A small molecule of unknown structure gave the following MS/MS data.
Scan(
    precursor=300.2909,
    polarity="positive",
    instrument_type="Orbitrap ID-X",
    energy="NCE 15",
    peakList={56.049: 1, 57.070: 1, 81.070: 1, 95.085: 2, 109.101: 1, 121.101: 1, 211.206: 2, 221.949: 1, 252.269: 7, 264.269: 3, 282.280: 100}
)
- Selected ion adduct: [M+H]+
- Neutral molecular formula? C18H37NO2
- Chemical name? sphingosine
- Inferred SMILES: CCCCCCCCCCCCCC=CC(O)C(N)CO
- Known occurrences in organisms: Homo sapiens
